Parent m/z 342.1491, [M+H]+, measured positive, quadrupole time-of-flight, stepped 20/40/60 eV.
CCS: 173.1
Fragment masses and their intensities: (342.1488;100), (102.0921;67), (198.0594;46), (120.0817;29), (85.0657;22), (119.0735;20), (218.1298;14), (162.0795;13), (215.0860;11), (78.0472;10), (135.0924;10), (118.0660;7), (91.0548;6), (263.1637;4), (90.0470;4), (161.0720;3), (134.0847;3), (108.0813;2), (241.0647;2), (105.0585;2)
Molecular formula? C15H23N3O4S
Structure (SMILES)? C1CC(C)(NC(=O)NCc2cccc(N(C)S(C)(=O)=O)c2)CO1
